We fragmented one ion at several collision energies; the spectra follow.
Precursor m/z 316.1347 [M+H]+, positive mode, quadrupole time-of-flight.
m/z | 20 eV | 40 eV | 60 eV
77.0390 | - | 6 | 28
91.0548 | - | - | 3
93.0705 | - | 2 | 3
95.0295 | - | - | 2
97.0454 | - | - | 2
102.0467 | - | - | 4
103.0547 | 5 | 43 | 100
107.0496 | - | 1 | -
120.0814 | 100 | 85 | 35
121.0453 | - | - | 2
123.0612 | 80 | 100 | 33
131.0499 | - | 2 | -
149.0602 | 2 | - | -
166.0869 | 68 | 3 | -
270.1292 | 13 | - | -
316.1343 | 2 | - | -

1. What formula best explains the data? C18H18FNO3
2. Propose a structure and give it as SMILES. c1(CC(NC(=O)C(C)c2ccccc2F)C(=O)O)ccccc1
